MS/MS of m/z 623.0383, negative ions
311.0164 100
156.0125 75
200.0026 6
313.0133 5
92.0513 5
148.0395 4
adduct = [2M-H]-
formula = C12H12N2O4S2
fragments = 311.0164 C12H11N2O4S2-, 200.0026 C7H6NO4S-, 156.0125 C6H6NO2S-
smiles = Cc1ncc(CNS(=O)(=O)c2ccc(C(=O)O)cc2)s1
instrument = Bruker timsTOF Pro 2
collision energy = 20/40/60 eV combined
ccs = 281.8
